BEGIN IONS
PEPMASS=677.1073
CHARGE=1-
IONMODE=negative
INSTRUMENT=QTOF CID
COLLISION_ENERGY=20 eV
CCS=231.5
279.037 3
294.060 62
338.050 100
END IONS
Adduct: [2M-H]-
Neutral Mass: 339.0577
Formula: C15H14FNO5S
Precursor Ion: C30H27F2N2O10S2-
Fragments: 338.050 C15H13FNO5S-, 294.060 C14H13FNO3S-
Rdbe: 9
Smiles: COc1ccc(CC(=O)O)cc1S(=O)(=O)Nc1cccc(F)c1
